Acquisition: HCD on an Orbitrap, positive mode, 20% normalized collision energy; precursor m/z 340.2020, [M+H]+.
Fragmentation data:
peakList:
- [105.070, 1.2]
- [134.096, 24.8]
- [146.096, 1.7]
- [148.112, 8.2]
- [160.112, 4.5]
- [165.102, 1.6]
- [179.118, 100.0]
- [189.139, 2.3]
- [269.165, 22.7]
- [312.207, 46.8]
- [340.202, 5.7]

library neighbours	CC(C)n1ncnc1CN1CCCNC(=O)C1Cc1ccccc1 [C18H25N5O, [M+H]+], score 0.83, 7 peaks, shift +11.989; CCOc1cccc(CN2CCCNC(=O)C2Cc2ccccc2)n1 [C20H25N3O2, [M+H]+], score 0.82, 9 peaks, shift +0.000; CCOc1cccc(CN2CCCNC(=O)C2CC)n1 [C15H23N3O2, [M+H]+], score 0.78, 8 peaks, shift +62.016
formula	C20H25N3O2
neutral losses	CO (carbon monoxide) to 312.207
groups	lactam; tertiary amine; benzene ring
smiles	O=C1NCCCN(Cc2noc3c2CCCC3)C1Cc1ccccc1
